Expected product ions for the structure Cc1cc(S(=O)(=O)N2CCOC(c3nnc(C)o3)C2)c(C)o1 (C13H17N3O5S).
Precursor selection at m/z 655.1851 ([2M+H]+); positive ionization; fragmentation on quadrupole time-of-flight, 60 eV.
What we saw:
111.044 90
232.038 100
264.135 98
CCS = 234.7
